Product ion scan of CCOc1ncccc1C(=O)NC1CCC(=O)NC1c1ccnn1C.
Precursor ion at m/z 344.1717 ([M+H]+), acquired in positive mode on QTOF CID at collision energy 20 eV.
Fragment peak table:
High, above 30% of base peak: m/z 150.055 [C8H8NO2+] 177.114 [C9H13N4+]
Mid, 5-30%: m/z 122.024 [C6H4NO2+] 167.082 [C8H11N2O2+] 178.098 [C9H12N3O+] 262.119 [C13H16N3O3+] 327.145 [C17H19N4O3+] 344.172 [C17H22N5O3+]
Low, below 5%: m/z 309.135 [C17H17N4O2+]
